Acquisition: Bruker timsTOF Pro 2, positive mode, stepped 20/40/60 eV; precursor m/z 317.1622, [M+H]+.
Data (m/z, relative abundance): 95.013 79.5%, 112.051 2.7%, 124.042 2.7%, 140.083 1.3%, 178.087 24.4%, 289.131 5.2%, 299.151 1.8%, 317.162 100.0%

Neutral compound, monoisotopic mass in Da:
316.1535
Calculated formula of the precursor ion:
C16H21N4O3+
Determine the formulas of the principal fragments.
289.131 C14H17N4O3+; 178.087 C10H12NO2+; 95.013 C5H3O2+
How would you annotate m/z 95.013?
C5H3O2+
Neutral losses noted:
C2H4 (ethylene) to 289.131
Formula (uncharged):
C16H20N4O3
RDBE:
9
Annotated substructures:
amide, aniline nitrogen, piperidine, furan, pyrimidine
Best-matching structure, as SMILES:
N(c1cc(OCC)ncn1)C1CCN(C(=O)c2ccoc2)CC1
